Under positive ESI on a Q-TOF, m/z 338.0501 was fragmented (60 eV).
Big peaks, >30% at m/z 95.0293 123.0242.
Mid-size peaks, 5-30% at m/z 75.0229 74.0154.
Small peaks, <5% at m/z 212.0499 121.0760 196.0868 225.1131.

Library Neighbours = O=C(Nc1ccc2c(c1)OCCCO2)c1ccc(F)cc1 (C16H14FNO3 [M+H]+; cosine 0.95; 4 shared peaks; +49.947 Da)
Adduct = [M+H]+
Neutral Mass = 337.0420
Formula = C15H12FNO5S
Smiles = CS(=O)(=O)c1cc(NC(=O)c2cccc(F)c2)cc(C(=O)O)c1
